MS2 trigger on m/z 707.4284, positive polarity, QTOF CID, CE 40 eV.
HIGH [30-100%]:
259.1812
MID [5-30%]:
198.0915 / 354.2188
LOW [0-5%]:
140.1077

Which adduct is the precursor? [2M+H]+. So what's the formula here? C21H27N3O2. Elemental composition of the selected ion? C42H55N6O4+. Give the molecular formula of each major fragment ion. 354.2188 C21H28N3O2+; 259.1812 C16H23N2O+; 198.0915 C13H12NO+. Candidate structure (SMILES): O=C(NCc1ccc(Cn2ccccc2=O)cc1)N1CCCCCCC1.
